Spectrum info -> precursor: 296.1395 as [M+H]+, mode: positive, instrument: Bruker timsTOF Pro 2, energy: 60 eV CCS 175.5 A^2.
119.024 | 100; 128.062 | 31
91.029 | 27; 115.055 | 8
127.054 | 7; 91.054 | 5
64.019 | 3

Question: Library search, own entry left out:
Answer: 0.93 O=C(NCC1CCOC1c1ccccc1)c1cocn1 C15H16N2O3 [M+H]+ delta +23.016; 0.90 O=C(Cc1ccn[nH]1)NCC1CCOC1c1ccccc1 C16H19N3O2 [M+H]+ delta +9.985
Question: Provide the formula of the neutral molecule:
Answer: C17H17N3O2
Question: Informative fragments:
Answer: 91.054 = benzyl/tropylium
Question: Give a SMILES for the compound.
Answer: N#Cc1cc(C(=O)NCC2CCOC2c2ccccc2)c[nH]1
Question: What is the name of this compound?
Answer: 5-cyano-N-{[(2R,3S)-2-phenyloxolan-3-yl]methyl}-1H-pyrrole-3-carboxamide
